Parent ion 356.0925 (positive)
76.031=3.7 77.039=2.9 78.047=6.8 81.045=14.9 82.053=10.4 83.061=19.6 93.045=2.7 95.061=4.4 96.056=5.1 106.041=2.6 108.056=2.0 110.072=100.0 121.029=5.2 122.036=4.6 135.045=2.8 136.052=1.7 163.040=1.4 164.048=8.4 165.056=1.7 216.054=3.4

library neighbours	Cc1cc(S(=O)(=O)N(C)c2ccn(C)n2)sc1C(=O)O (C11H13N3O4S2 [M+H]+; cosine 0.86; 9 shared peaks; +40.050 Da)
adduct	[M+H]+
neutral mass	355.0838
formula	C14H17N3O6S
diagnostic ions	135.045 = methylenedioxybenzyl or methoxybenzoyl; 77.039 = phenyl
smiles	COc1cc(S(=O)(=O)N(C)c2ccn(C)n2)cc(C(=O)O)c1OC
name	2,3-dimethoxy-5-[methyl(1-methyl-1H-pyrazol-3-yl)sulfamoyl]benzoic acid
instrument	Bruker timsTOF Pro 2
collision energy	60 eV
